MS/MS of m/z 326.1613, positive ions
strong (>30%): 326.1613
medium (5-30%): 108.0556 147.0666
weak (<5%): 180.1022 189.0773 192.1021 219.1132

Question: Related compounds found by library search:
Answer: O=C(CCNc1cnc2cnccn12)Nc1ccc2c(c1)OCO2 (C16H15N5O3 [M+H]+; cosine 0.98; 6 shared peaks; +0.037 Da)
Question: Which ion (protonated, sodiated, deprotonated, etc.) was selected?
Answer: [M+H]+
Question: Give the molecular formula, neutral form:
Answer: C17H19N5O2
Question: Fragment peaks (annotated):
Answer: 180.1022 C10H14NO2+, 147.0666 C7H7N4+
Question: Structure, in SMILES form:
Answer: COc1ccc(NC(=O)CCNc2cnc3cnccn23)c(C)c1
Question: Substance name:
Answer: 3-({IMIDAZO[1,2-A]PYRAZIN-3-YL}AMINO)-N-(4-METHOXY-2-METHYLPHENYL)PROPANAMIDE
Question: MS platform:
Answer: Orbitrap ID-X
Question: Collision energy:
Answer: 20% (normalized)
